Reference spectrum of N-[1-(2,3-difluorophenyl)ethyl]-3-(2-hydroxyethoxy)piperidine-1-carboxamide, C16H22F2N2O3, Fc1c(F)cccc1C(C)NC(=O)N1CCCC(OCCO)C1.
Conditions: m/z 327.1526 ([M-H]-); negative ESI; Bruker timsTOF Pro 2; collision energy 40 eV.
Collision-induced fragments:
>30%:
113.020 [C6H3F2-], 162.037 [C9H5FNO-]
5-30%:
82.067 [C5H8N-], 93.015 [C6H2F-], 139.036 [C8H5F2-], 167.018
<5%:
73.009 [C6H-], 151.089, 182.044 [C9H6F2NO-]
